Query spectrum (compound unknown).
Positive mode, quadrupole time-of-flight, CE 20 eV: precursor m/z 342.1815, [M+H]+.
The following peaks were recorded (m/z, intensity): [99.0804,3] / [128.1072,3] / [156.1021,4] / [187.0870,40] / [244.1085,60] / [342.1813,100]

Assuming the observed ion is [M+H]+, M is 342.1815 - 1.0073 = 341.1742 Da.
Filtering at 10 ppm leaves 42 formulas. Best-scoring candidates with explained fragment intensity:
C19H23N3O3 +0.8 ppm, 100%
C9H21F2N9O3 +2.0 ppm, 100%
C12H20FN9O2 +5.3 ppm, 100%
Parsimony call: C19H23N3O3 (+0.8 ppm, RDBE 10) beats C9H21F2N9O3, which covers the fragments equally but needs more heteroatom kinds.
Interpretation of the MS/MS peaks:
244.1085 C13H14N3O2+, loss of C6H10O
187.0870 C11H11N2O+, loss of C8H13NO2
156.1021 C8H14NO2+, loss of C11H10N2O
128.1072 C7H14NO+, loss of C12H10N2O2
What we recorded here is 3,3-dimethyl-N-{[(4-phenoxypyridin-3-yl)carbamoyl]methyl}butanamide, with formula C19H23N3O3 and SMILES CC(C)(C)CC(=O)NCC(=O)Nc1cnccc1Oc1ccccc1.
